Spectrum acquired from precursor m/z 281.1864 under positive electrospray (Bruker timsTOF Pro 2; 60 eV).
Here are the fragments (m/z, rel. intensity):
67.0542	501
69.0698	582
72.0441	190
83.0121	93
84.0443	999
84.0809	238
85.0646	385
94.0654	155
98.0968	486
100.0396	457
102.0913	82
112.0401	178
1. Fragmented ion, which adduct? [M+H]+
2. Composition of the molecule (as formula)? C15H24N2O3
3. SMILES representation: O=C(NCC1CCCO1)C1CC(=O)N(C2CCCC2)C1
